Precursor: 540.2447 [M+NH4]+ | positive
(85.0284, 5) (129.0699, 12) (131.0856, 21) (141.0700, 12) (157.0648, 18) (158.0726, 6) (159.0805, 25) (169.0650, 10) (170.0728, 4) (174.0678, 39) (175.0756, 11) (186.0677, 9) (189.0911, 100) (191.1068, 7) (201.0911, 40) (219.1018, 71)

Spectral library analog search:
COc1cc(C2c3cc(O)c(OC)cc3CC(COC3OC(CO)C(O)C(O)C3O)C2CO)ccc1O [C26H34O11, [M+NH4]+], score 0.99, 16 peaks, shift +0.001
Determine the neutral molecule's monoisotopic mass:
522.2101
Candidate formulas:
C28H29ClF2N6 (-0.3 ppm), C26H34O11 (+1.5 ppm), C28H31FN4O3S (+1.5 ppm), C16H31F4N8O5P (+3.4 ppm); 194 CHNOPSFCl formulas within 5 ppm
What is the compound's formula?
C26H34O11
Major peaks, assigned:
219.1018 C13H15O3+, 201.0911 C13H13O2+, 189.0911 C12H13O2+
Compound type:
Lignans, neolignans and related compounds / Lignan glycosides
Anyone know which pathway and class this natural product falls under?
Shikimates and Phenylpropanoids / Lignans
Which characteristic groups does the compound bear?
phenol; alcohol; methoxy; glycoside; benzene ring
Propose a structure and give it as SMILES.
c1(OC)cc2c(cc1O)C(c1ccc(O)c(OC)c1)C(COC1OC(CO)C(O)C(O)C1O)C(CO)C2
Compound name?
Isolariciresinol 9'-O-glucoside
List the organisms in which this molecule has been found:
Sedum sarmentosum, Eucalyptus globulus, among others
MS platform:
Orbitrap ID-X
Which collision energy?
NCE 60
